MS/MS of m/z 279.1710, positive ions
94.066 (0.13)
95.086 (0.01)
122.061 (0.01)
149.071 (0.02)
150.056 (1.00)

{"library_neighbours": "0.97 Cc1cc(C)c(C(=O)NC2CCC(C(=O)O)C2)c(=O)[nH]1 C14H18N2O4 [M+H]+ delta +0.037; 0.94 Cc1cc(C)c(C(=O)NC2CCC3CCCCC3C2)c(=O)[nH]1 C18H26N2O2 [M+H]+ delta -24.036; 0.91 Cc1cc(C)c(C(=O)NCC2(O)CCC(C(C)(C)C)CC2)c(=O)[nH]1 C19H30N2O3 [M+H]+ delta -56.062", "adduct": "[M+H]+", "candidate_formulas": "C15H22N2O3 (+2.4 ppm), C15H25ClF2 (+8.8 ppm), C12H26N2O3S (-9.7 ppm); 13 CHNOPSFCl formulas within 10 ppm", "formula": "C15H22N2O3", "groups": "amide; alcohol; pyridine", "smiles": "Cc1cc(C)c(C(=O)NCC(O)C2CCCC2)c(=O)[nH]1", "instrument": "Bruker timsTOF Pro 2", "collision_energy": "40 eV", "ccs": "166.9"}
